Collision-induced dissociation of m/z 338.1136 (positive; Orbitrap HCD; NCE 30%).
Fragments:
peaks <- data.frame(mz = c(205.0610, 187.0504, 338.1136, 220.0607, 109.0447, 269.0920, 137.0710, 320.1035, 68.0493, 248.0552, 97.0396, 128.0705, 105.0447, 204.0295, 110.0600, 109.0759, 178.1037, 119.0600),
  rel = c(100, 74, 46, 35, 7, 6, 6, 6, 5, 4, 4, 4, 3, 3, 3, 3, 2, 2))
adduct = [M+H]+
neutral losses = H2O (water) to 320.1035
formula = C18H15N3O4
groups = amide; benzene ring; pyridine; pyrimidine
smiles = Cc1ccc2ncc(C(=O)Nc3ccc4c(c3)OCCO4)c(=O)n2c1
